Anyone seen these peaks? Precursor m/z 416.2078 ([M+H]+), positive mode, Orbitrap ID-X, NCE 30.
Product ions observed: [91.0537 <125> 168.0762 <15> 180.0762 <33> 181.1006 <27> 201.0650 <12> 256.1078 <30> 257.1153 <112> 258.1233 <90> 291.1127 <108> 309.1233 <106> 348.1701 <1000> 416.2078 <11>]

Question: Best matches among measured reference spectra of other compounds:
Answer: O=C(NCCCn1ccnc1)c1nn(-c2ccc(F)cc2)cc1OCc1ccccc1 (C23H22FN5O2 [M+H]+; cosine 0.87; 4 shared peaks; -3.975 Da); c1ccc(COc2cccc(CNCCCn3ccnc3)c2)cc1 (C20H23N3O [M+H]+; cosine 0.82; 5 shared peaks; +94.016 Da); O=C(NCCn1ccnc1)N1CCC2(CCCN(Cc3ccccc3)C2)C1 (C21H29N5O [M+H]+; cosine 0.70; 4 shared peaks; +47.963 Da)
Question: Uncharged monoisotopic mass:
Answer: 415.2008
Question: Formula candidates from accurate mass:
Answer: C24H25N5O2 (-0.7 ppm), C11H27ClF5N9 (+1.7 ppm), C19H33F4NS2 (+3.5 ppm); 42 CHNOPSFCl formulas within 5 ppm
Question: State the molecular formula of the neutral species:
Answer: C24H25N5O2
Question: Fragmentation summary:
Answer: 348.1701 C21H22N3O2+, 257.1153 C14H15N3O2+, 91.0537 C7H7+
Question: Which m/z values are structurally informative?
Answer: 91.0537 = benzyl/tropylium
Question: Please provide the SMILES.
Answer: O=C(NCCCn1ccnc1)c1cn(Cc2ccccc2)nc1OCc1ccccc1
